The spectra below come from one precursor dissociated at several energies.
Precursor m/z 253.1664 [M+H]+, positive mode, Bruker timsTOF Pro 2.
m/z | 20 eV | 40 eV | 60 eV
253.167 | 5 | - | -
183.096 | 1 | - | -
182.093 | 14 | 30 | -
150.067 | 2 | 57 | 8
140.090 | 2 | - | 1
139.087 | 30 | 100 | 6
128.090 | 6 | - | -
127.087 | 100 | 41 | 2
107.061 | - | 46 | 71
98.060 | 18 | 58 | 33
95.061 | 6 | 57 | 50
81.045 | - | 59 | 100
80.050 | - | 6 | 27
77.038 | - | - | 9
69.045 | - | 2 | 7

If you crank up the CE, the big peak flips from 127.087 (C6H11N2O+) to 81.045 (C4H5N2+).
{"fragments": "182.093 C8H12N3O2+, 150.067 C7H8N3O+, 139.087 C7H11N2O+, 127.087 C6H11N2O+, 107.061 C6H7N2+, 98.060 C5H8NO+, 95.061 C5H7N2+, 81.045 C4H5N2+", "formula": "C12H20N4O2", "smiles": "C1CCN(C(=O)NCc2cnn(CCOC)c2)C1"}
